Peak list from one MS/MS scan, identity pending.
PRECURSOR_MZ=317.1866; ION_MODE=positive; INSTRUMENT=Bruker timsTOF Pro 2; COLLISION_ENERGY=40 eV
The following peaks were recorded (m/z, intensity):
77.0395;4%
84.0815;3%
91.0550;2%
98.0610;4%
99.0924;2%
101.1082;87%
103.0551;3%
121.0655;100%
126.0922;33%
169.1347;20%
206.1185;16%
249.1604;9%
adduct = [M+H]+
formula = C18H24N2O3
groups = amide; phenol; benzene ring
smiles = Cc1ccc(CC(=O)N2CCCN(C(=O)C3CC3)CC2)cc1O
